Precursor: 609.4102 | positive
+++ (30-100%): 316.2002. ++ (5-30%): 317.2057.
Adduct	[2M+Na]+
Neutral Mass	293.2103
Formula	C16H27N3O2
Instrument	Bruker timsTOF Pro 2
Collision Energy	20 eV
Ccs	259.3
